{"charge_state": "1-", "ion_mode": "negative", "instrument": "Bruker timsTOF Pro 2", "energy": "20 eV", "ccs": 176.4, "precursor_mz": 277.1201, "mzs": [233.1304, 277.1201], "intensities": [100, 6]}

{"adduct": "[M-H]-", "formula": "C14H18N2O4", "fragments": "233.1304 C13H17N2O2-", "neutral_losses": "CO2 (carbon dioxide) to 233.1304", "groups": "carboxylic acid; amide; pyridine", "smiles": "CC1(C)CC(NC(=O)c2cccc(C(=O)O)n2)CCO1"}
